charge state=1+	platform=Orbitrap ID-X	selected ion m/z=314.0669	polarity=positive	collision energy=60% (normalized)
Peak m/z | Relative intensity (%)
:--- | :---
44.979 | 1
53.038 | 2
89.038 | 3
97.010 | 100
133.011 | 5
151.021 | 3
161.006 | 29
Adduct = [M+H]+
Formula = C17H15NOS2
Smiles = c1cccc2cc(C(=O)N(Cc3ccsc3)C3CC3)sc12
